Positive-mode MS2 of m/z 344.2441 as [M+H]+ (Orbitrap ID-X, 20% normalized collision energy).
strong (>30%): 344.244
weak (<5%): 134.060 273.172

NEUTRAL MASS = 343.2372
FORMULA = C19H29N5O
RDBE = 8
GROUPS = amide; piperidine; pyrrolidine; pyrimidine
SMILES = O=C(C1CCN(c2cc(N3CCCCC3)ncn2)CC1)N1CCCC1
